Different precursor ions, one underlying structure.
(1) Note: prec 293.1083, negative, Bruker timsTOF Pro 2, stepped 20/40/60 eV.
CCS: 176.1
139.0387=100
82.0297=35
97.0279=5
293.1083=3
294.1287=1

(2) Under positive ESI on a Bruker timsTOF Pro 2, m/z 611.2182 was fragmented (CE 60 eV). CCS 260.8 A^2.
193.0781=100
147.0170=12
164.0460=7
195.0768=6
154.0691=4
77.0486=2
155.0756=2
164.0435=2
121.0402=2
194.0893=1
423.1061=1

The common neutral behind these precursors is 294.1156 from 293.1083 as [M-H]-, 294.1145 from 611.2182 as [2M+Na]+.
Q: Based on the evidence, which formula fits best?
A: C13H18N4O2S
Q: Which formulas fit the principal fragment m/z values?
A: from the [M-H]- precursor, 139.0387 C5H5N3O2-, 82.0297 C4H4NO-
Q: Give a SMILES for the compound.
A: Cc1cc(NC(=O)NC(C)(C)c2nc(C)c(C)s2)no1
Q: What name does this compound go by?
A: 1-[2-(4,5-dimethyl-1,3-thiazol-2-yl)propan-2-yl]-3-(5-methyl-1,2-oxazol-3-yl)urea
